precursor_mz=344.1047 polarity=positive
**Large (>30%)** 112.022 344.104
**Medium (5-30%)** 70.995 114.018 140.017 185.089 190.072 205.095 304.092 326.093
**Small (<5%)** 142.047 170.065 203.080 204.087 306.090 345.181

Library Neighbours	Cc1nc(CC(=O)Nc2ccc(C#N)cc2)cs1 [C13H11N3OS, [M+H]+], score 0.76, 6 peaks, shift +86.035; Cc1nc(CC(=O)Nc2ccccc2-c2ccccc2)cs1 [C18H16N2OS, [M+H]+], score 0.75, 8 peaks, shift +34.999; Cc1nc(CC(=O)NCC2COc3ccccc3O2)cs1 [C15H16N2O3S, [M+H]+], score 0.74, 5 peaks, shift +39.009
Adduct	[M+H]+
Formula	C15H16F3N3OS
Fragments	326.093 C15H15F3N3S+; 304.092 C15H15FN3OS+; 205.095 C9H12F3N2+; 185.089 C9H11F2N2+; 140.017 C6H6NOS+; 112.022 C5H6NS+
Rdbe	8
Smiles	Cc1nc(CC(=O)Nc2ccc(N(C)C)cc2C(F)(F)F)cs1
Instrument	Bruker timsTOF Pro 2
Collision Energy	20/40/60 eV combined
Ccs	177.4
